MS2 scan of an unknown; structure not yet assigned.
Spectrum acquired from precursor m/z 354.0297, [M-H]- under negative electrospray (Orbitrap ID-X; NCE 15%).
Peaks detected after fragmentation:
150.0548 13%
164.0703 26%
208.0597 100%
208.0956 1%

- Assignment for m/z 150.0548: C8H8NO2-
- Neutral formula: C16H15Cl2NO4
- IHD? 9
- Structure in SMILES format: COC(=O)C1=C(C)NC(C)=C(C(=O)O)C1c1cccc(Cl)c1Cl
